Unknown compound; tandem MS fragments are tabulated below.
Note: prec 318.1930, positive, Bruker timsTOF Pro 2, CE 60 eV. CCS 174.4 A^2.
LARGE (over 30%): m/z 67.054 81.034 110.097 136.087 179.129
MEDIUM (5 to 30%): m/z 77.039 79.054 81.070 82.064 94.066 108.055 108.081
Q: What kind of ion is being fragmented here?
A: [M+H]+
Q: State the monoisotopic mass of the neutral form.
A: 317.1852
Q: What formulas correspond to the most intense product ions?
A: 179.129 C9H15N4+; 136.087 C7H10N3+; 110.097 C7H12N+; 108.055 C5H6N3+; 94.066 C6H8N+; 82.064 C5H8N+; 81.034 C5H5O+; 67.054 C5H7+
Q: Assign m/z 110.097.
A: C7H12N+
Q: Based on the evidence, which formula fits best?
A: C16H23N5O2
Q: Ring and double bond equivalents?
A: 8
Q: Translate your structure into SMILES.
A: CN(Cc1ccco1)C(=O)CN1CCCC(Cn2cncn2)C1
